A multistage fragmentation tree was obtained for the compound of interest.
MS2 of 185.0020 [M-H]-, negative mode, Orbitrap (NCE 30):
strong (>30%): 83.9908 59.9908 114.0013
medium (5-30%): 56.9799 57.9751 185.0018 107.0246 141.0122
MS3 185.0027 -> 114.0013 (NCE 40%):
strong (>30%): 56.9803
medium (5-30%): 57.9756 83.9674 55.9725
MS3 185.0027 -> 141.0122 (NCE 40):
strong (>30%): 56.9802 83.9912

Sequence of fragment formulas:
C6H5N2O3S- -(C2HNO2)-> C4H4NOS-
C6H5N2O3S- -(CO2)-> C5H5N2OS-
formula: C6H6N2O3S
smiles: O=C(O)CNC(=O)c1cscn1
